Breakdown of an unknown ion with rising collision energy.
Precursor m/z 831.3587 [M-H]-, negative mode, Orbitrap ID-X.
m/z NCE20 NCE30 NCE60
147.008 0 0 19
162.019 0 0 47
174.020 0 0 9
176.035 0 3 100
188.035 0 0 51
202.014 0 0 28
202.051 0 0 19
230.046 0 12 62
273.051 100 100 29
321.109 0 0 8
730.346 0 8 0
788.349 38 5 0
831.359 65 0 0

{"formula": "C43H48N10O8", "smiles": "CC(=O)c1c(C)c2cnc(Nc3ccc(N4CCN(CCCCNC(=O)COc5cccc6c5C(=O)N(C5CCC(=O)NC5=O)C6=O)CC4)cn3)nc2n(C2CCCC2)c1=O", "name": "BSJ-03-204"}
